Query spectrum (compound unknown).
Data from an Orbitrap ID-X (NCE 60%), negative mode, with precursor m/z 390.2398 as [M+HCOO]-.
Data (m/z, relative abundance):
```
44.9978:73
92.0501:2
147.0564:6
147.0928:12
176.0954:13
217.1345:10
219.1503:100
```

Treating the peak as [M+HCOO]- leaves a neutral of 390.2398 - 44.9982 = 345.2416 Da.
Formula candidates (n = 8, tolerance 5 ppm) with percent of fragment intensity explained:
C20H31N3O2 -0.1 ppm, 99%
C10H29F2N9O2 +1.1 ppm, 86%
C13H31N9S -2.1 ppm, 92%
C13H28FN9O +4.4 ppm, 93%
In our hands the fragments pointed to C20H31N3O2: -0.1 ppm, RDBE 7.
Reading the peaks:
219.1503 C13H19N2O-, loss of C8H13NO3
217.1345 C13H17N2O-, loss of C8H15NO3
176.0954 C10H12N2O-, loss of C11H20NO3
147.0928 C9H11N2-, loss of C12H21NO4
147.0564 C8H7N2O-, loss of C13H25NO3
Output: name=4-{[(cyclohexylamino)carbonyl]amino}-N,N-dipropylbenzamide; formula=C20H31N3O2; smiles=CCCN(CCC)C(=O)c1ccc(NC(=O)NC2CCCCC2)cc1
